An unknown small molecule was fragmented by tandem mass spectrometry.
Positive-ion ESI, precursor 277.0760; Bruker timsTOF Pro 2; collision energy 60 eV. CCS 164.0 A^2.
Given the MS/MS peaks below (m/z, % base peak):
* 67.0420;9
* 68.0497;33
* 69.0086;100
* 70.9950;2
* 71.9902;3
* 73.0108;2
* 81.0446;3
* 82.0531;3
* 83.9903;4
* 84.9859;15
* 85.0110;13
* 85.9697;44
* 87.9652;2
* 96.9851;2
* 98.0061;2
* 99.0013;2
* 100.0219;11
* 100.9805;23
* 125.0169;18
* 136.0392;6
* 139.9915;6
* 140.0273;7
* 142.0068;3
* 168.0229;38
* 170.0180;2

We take [M+H]+, so the intact neutral weighs 277.0760 - 1.0073 = 276.0687 Da.
Of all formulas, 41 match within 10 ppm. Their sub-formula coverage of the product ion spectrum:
C9H13FN4O3S -1.9 ppm, 100%
C12H12N4O2S +2.3 ppm, 100%
C10H17N2O3PS -3.7 ppm, 100%
C11H17ClN2O2S -4.4 ppm, 99%
Fragment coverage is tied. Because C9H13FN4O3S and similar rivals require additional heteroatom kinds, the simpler C12H12N4O2S is chosen (+2.3 ppm; RDBE 9).
Peak-by-peak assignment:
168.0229 C6H6N3OS+, loss of C6H7NO
140.0273 C5H6N3S+, loss of C7H7NO2
136.0392 C7H6NO2+, loss of C5H7N3S
125.0169 C5H5N2S+, loss of C7H8N2O2
84.9859 C2HN2S+, loss of C10H12N2O2
68.0497 C4H6N+, loss of C8H7N3O2S
67.0420 C4H5N+, loss of C8H8N3O2S
Give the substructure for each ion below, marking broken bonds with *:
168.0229 *C(=O)Nc1nnc(C2CC2)s1
140.0273 *Nc1nnc(C2CC2)s1
136.0392 *C(=O)c1cc(C2CC2)on1
125.0169 *c1nnc(C2CC2)s1
The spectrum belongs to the C12H12N4O2S compound O=C(Nc1nnc(C2CC2)s1)c1cc(C2CC2)on1.
